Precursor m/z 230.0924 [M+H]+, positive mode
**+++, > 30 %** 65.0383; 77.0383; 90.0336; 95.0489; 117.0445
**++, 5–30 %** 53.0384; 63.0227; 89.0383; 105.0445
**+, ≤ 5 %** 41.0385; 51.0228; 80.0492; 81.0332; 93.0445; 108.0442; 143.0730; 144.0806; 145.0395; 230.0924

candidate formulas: C12H11N3O2 (0.0 ppm), C9H15ClF3N (+2.7 ppm), C7H12ClN7 (+3.7 ppm), C7H14F3N3S (-4.1 ppm), C6H17Cl2N5 (-4.3 ppm)
formula: C12H11N3O2
fragments: 77.0383 C6H5+
diagnostic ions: 77.0383 = phenyl
smiles: O=C(O)c1nc(C2CC2)n(-c2ccccc2)n1
instrument: Orbitrap ID-X
collision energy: 60% (normalized)
